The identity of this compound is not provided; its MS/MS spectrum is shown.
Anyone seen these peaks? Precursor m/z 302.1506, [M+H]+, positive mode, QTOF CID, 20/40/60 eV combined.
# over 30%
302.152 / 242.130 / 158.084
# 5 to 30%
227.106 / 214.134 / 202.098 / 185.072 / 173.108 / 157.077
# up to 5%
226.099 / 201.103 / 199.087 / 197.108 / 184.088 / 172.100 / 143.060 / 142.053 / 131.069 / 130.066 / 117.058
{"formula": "C16H19N3O3", "smiles": "COC(=O)C(C)(C)NC(=O)c1ccc2nc(C)c(C)nc2c1"}
